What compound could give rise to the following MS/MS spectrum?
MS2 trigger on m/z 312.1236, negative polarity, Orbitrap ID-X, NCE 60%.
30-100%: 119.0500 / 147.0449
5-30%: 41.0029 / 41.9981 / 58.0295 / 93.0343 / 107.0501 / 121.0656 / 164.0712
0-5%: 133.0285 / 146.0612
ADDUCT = [M-H]-
NEUTRAL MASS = 313.1314
PRECURSOR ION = C18H18NO4-
FRAGMENTS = 147.0449 C9H7O2-, 119.0500 C8H7O-, 58.0295 C2H4NO-
DIAGNOSTIC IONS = 41.9981 = cyanate
FORMULA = C18H19NO4
GROUPS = amide; alcohol; benzene ring
SMILES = O=C(NCCc1ccc2c(c1)OCO2)c1ccccc1CCO
